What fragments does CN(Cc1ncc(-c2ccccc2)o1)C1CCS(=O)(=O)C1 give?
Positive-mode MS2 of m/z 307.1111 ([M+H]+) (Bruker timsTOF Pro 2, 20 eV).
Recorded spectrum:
Strong (> 30 %): [158.0604]
Medium (5–30 %): [103.0549, 307.1121]
